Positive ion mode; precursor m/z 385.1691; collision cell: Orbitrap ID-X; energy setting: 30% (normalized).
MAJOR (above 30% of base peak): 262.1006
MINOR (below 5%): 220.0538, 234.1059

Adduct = [M+H]+
Formula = C20H24N4O2S
Precursor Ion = C20H25N4O2S+
Fragments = 262.1006 C13H16N3OS+
Groups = amide, methoxy, thioether, benzene ring
Smiles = COc1ccccc1NC(=O)CSc1nnc2c(n1)C1(C)CCC2C1(C)C
